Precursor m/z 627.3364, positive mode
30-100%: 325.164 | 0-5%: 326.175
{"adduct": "[2M+Na]+", "formula": "C16H22N4O2", "precursor_ion": "C32H44N8NaO4+", "fragments": "325.164 C16H22N4NaO2+", "instrument": "Bruker timsTOF Pro 2", "collision_energy": "20 eV", "ccs": "278.4"}
